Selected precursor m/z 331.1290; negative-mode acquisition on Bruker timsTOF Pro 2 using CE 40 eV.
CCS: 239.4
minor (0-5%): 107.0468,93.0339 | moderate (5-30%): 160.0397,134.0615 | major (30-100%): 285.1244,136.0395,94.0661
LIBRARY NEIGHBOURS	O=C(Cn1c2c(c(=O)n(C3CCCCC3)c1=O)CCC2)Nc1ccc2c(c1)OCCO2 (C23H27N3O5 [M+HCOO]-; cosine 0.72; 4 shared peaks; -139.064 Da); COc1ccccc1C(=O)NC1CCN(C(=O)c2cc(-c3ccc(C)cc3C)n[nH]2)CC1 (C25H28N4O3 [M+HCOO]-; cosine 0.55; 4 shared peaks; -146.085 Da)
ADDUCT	[M+HCOO]-
FORMULA	C16H18N2O3
PRECURSOR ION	C17H19N2O5-
FRAGMENTS	285.1244 C16H17N2O3-; 136.0395 C7H6NO2-; 94.0661 C6H8N-
SMILES	Cc1cc(C)c(C(=O)NCc2ccc3c(c2)OCCO3)[nH]1
